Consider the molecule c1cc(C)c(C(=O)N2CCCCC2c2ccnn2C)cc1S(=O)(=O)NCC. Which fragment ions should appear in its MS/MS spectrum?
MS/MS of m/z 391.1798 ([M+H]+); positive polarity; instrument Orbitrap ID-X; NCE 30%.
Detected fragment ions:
strong (>30%): 226.053 [C10H12NO3S+]
medium (5-30%): 391.180 [C19H27N4O3S+] 309.127 [C15H21N2O3S+] 149.107 [C9H13N2+]
weak (<5%): 228.080
